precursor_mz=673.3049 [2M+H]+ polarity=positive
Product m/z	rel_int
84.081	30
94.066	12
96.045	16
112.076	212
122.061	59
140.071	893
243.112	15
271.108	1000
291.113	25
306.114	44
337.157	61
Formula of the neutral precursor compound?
C17H21FN2O4
Can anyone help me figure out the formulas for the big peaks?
140.071 C7H10NO2+, 122.061 C7H8NO+, 112.076 C6H10NO+
Are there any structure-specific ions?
84.081 = tetrahydropyridinium (piperidine type)
Write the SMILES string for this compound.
CCOC(=O)c1cc(NC(=O)C2CCN(C)C(=O)C2)c(F)cc1C
Instrument:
Bruker timsTOF Pro 2
Which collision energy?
60 eV
Collision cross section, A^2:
242.8
